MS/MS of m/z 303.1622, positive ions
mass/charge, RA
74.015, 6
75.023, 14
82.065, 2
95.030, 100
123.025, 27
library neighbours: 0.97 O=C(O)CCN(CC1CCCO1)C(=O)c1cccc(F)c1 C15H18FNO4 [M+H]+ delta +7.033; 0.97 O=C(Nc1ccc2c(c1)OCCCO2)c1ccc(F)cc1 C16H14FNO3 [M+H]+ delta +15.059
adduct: [M+H]+
neutral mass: 302.1543
formula: C16H19FN4O
fragments: 123.025 C7H4FO+, 95.030 C6H4F+, 75.023 C6H3+
rdbe: 9
name: 4-(4-ethyl-4H-1,2,4-triazol-3-yl)-1-(3-fluorobenzoyl)piperidine
smiles: CCn1cnnc1C1CCN(C(=O)c2cccc(F)c2)CC1
instrument: Bruker timsTOF Pro 2
collision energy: 60 eV
ccs: 169.3
